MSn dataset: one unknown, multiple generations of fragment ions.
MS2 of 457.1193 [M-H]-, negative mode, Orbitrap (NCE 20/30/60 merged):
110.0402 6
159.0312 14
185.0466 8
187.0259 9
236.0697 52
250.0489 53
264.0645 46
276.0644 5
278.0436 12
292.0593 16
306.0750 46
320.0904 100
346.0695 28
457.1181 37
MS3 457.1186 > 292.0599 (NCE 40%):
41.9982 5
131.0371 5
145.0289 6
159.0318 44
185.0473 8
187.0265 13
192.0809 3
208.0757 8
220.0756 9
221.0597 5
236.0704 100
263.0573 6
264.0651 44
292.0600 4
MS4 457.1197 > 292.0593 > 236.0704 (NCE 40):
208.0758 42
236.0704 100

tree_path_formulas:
C26H18FN2O5- -(C9H8FNO)-> C17H10NO4- -(C2O2)-> C15H10NO2-
- Based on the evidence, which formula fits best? C26H19FN2O5
- Candidate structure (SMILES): O=C(Cn1cc(C(=O)c2ccccc2)c(=O)c2cc3c(cc21)OCCO3)Nc1ccc(F)cc1
